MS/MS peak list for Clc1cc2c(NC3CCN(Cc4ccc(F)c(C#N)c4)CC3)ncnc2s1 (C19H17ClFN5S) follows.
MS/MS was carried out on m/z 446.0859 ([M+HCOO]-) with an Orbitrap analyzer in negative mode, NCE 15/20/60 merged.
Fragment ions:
s (> 30 %)	183.9735 [C6H3ClN3S-]; 400.0786 [C19H16ClFN5S-]
m (5–30 %)	120.0250 [C7H3FN-]; 209.9890
w (≤ 5 %)	119.9784; 120.9862; 134.0407 [C8H5FN-]; 265.0306
